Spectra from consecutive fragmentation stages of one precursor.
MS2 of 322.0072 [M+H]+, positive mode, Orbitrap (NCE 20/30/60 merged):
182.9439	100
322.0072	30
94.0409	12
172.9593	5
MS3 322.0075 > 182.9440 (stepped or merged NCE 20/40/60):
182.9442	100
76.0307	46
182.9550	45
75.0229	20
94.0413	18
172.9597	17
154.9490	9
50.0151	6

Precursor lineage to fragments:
C14H13BrNO3+ -(C7H9NO2)-> C7H4BrO+
{"formula": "C14H12BrNO3", "smiles": "Cc1cc(OC(=O)c2ccccc2Br)cc(=O)n1C"}
